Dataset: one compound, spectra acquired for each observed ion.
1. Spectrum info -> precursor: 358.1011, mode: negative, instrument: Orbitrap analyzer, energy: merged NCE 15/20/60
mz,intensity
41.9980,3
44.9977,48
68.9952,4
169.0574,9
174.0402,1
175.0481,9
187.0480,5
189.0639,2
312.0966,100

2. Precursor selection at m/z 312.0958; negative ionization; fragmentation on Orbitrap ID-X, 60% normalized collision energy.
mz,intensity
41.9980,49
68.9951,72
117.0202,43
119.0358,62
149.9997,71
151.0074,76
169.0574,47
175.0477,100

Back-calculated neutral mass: 313.1029 from 358.1011 as [M+HCOO]-; 313.1031 from 312.0958 as [M-H]-.
- What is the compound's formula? C14H14F3N3O2
- Which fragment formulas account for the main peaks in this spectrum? from the [M-H]- precursor, 175.0477 C7H6F3N2-, 169.0574 C8H7F2N2-, 68.9951 CF3-, 41.9980 CNO-
- Structure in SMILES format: c1c(C(F)(F)F)nn(CC(=O)NCc2ccco2)c1C1CC1
- Which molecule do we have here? 2-[5-cyclopropyl-3-(trifluoromethyl)-1H-pyrazol-1-yl]-N-(2-furylmethyl)acetamide
